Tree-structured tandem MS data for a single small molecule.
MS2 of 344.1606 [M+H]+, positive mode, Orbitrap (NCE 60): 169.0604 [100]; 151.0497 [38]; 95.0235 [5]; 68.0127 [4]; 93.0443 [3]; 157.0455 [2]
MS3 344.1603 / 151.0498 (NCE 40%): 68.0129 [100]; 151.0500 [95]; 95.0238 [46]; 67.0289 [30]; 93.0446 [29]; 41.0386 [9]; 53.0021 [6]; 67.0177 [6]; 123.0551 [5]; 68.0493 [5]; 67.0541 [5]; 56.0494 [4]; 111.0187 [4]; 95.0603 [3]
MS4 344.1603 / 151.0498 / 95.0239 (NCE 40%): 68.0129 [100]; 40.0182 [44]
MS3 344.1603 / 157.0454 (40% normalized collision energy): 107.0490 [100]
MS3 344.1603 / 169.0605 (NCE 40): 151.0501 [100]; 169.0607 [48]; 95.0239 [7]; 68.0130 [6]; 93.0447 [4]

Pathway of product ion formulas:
C18H22N3O4+, minus C11H15NO2 gives C7H7N2O2+, minus C3H4O gives C4H3N2O+
1. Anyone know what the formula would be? C18H21N3O4
2. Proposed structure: CCCCOC(=O)c1ccc(NC(=O)c2cc3n(n2)CCCO3)cc1
